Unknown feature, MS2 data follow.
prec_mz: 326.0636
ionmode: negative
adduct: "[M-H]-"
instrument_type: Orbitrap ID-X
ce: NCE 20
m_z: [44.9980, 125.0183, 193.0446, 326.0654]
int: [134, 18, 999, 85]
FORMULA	C13H17N3O3S2
SMILES	O=C(Nc1nc2c(s1)CN(S(=O)(=O)C1CC1)CC2)C1CC1
